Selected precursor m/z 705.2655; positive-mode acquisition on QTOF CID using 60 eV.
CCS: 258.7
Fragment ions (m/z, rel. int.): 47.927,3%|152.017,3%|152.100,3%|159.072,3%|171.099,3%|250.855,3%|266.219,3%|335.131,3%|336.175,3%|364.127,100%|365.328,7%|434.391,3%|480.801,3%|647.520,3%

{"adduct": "[2M+Na]+", "formula": "C18H19N3O4", "fragments": "364.127 C18H19N3NaO4+", "groups": "amide; benzene ring; pyrimidine", "smiles": "c1(=O)cc(C2CCC2)ncn1CC(=O)NCc1ccc2c(c1)OCO2"}
